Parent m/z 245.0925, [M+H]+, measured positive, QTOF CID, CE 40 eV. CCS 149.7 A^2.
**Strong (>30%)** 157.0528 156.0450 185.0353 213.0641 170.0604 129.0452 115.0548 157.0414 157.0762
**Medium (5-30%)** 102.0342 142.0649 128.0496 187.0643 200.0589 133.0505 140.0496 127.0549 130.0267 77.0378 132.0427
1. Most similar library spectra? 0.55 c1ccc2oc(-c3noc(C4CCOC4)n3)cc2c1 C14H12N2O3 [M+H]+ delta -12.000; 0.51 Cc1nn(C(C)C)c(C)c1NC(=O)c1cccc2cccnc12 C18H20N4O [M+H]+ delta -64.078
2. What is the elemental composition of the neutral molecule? C13H12N2O3
3. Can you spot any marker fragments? 77.0378 = phenyl
4. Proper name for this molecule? 3-(1-benzofuran-2-yl)-5-(2-methoxyethyl)-1,2,4-oxadiazole
5. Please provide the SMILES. COCCc1nc(-c2cc3ccccc3o2)no1
